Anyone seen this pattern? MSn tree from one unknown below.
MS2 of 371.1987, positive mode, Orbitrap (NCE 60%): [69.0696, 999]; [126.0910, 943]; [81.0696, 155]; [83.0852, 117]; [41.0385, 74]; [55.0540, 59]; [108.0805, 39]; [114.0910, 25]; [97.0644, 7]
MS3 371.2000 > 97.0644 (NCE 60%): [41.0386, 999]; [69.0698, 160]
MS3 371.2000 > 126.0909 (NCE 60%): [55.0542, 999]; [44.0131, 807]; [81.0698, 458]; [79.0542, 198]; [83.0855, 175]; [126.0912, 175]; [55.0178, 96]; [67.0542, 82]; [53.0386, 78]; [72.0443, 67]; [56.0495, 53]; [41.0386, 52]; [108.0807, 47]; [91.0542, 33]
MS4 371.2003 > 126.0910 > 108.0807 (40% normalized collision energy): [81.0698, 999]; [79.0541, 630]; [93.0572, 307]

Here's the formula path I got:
C18H31N2O4S+ -(C12H22N2O3S)-> C6H9O+
C18H31N2O4S+ -(C11H19NO3S)-> C7H12NO+ -(H2O)-> C7H10N+
{"adduct": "[M+H]+", "formula": "C18H30N2O4S", "smiles": "O=C(NS(=O)(=O)CC1CCC1)C1CCC(NC(=O)C2CCCC2)CC1", "name": "N-cyclobutylmethanesulfonyl-4-cyclopentaneamidocyclohexane-1-carboxamide"}
